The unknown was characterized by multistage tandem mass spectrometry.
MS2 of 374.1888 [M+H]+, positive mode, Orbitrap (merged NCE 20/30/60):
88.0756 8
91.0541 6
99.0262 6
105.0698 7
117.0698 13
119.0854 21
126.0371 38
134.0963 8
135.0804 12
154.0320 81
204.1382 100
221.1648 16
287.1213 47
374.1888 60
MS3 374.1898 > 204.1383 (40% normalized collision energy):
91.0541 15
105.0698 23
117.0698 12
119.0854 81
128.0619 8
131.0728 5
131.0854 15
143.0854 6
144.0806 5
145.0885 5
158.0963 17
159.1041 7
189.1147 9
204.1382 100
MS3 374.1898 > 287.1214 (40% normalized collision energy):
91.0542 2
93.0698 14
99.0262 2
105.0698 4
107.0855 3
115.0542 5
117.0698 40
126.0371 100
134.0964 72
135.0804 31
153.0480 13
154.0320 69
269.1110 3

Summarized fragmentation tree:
C20H28N3O2S+ -(C7H10N2OS)-> C13H18NO+
C20H28N3O2S+ -(C4H9NO)-> C16H19N2OS+
Empirical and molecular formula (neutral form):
C20H27N3O2S
Putative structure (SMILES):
CCc1csc(CC(=O)NC(CN2CCOCC2)c2ccc(C)cc2)n1
